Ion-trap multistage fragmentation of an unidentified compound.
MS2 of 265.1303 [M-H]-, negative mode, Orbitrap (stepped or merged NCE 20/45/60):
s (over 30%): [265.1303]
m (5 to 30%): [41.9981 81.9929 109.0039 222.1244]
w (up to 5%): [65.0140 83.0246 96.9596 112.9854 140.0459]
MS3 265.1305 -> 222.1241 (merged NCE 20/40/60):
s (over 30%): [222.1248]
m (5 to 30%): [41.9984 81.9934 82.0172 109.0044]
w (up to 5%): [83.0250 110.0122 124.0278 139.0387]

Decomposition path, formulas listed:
C12H17N4O3- -(CHNO)-> C11H16N3O2-
- What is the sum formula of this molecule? C12H18N4O3
- Structure, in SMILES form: CN(C(=O)c1[nH]c(=O)[nH]c(=O)c1N)C1CCCCC1
